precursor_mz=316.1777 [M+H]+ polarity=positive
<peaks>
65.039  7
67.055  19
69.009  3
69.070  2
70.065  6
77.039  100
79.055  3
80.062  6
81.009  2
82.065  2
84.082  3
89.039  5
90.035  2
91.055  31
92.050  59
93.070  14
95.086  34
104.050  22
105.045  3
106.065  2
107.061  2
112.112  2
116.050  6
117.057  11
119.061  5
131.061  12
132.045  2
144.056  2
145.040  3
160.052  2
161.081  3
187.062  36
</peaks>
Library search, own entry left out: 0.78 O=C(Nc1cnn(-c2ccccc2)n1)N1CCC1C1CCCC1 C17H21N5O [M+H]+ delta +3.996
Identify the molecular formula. C16H21N5O2
Top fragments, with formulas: 187.062 C9H7N4O+, 95.086 C7H11+, 92.050 C6H6N+, 77.039 C6H5+, 67.055 C5H7+
Proposed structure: CC1(CNC(=O)Nc2cnn(-c3ccccc3)n2)CCCCO1
Instrument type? Bruker timsTOF Pro 2
Collision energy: 60 eV
CCS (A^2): 178.2
